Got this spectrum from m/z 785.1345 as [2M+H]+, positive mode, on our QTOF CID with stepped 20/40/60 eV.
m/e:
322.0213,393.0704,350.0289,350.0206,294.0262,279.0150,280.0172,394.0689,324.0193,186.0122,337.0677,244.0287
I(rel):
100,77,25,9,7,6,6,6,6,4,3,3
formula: C16H14ClFN6OS
smiles: CN1CCc2nc(NC(=O)c3cn(-c4cccc(Cl)c4F)nn3)sc2C1
